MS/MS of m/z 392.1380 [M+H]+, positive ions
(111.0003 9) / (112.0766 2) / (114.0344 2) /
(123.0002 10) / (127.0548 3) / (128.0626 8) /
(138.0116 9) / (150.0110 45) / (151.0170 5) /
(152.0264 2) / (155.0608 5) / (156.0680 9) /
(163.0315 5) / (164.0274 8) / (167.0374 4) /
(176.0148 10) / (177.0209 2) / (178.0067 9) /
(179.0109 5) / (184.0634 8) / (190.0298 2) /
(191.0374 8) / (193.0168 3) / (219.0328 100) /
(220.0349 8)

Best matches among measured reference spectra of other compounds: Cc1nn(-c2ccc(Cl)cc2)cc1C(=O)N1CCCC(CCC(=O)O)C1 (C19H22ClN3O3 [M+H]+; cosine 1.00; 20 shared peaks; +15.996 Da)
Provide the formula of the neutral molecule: C19H22ClN3O4
Annotate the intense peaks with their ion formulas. 219.0328 C11H8ClN2O+, 191.0374 C10H8ClN2+, 156.0680 C10H8N2+, 155.0608 C10H7N2+, 111.0003 C6H4Cl+
Structural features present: carboxylic acid; amide; benzene ring; pyrazole; aryl chloride
Please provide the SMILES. c1cc(Cl)ccc1-n1cc(C(=O)N(CCC(=O)O)CC2CCCO2)c(C)n1
Which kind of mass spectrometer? Bruker timsTOF Pro 2
Energy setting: 60 eV
CCS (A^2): 196.8
